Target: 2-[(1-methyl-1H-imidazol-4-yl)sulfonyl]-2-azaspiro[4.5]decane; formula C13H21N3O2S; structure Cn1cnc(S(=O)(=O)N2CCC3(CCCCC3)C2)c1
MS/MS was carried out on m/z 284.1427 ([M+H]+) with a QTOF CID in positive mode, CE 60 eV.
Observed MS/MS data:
strong (>30%): 79.055 [C6H7+] 81.045 [C4H5N2+] 81.070 [C6H9+] 95.086 [C7H11+] 138.128 [C9H16N+] 145.007 [C4H5N2O2S+]
medium (5-30%): 67.054 [C5H7+] 77.039 [C6H5+] 82.065 [C5H8N+] 96.081 [C6H10N+] 101.018 [C3H5N2S+] 110.098 [C7H12N+]
Collision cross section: 169.2
